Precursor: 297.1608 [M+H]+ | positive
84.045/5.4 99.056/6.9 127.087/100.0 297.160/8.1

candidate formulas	C8H21FN8OS (-2.6 ppm), C9H22FN6O2P (+3.2 ppm), C18H20N2O2 (+3.5 ppm), C13H26FO4P (-5.9 ppm); 23 CHNOPSFCl formulas within 10 ppm
formula	C18H20N2O2
rdbe	10
smiles	O=C(NCCOc1ccccc1-c1ccccc1)N1CCC1
instrument	Bruker timsTOF Pro 2
collision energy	20 eV
ccs	167.7
